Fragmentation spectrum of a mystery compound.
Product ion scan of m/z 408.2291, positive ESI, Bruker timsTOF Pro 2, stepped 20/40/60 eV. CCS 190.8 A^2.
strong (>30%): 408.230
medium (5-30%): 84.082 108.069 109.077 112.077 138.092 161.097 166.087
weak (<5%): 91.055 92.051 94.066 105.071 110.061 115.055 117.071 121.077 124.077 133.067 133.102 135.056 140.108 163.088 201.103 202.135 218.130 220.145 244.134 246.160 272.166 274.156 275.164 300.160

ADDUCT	[M+H]+
NEUTRAL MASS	407.2209
DIAGNOSTIC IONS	84.082 = tetrahydropyridinium (piperidine type)
FORMULA	C24H29N3O3
RDBE	12
SMILES	C1Cc2ccc(OC(C)C(=O)N3CCCC(C(=O)Nc4ccc(C)cn4)C3)cc2C1
